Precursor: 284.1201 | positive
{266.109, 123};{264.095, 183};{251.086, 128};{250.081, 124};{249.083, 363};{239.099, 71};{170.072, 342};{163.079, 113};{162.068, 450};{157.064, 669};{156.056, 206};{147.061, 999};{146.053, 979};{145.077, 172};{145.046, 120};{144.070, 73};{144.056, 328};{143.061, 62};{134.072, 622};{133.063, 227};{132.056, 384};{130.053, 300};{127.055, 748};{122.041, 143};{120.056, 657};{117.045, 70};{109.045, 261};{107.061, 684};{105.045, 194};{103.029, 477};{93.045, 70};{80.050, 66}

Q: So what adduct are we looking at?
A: [M+H]+
Q: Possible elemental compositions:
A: C10H22ClN3O2S (+2.5 ppm), C16H14FN3O (+2.6 ppm), C9H22N3O3PS (+3.1 ppm), C15H19ClFNO (-3.9 ppm), C11H20F2NO3P (-7.3 ppm); 21 CHNOPSFCl formulas within 10 ppm
Q: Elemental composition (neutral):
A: C16H14FN3O
Q: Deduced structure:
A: N#Cc1cccnc1N1CC(O)CC1c1ccc(F)cc1
Q: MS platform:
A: Bruker timsTOF Pro 2
Q: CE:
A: 40 eV
Q: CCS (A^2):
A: 163.4
